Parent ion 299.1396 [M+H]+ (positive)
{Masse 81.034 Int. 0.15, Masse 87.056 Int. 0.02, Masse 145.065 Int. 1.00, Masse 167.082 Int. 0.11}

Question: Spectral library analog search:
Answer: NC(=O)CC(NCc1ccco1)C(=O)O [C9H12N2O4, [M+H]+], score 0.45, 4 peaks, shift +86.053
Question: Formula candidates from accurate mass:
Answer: C11H24Cl2N4O (-1.3 ppm), C17H18N2O3 (+1.9 ppm), C15H23O4P (-3.6 ppm); 33 CHNOPSFCl formulas within 10 ppm
Question: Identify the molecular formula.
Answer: C17H18N2O3
Question: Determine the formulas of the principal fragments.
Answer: 167.082 C8H11N2O2+, 145.065 C10H9O+, 81.034 C5H5O+
Question: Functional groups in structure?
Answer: urea, benzene ring, furan
Question: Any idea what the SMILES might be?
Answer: Cc1c(CNC(=O)N(C)Cc2ccco2)oc2ccccc12
Question: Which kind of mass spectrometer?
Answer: Bruker timsTOF Pro 2
Question: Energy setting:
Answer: 20 eV
Question: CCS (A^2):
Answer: 168.8
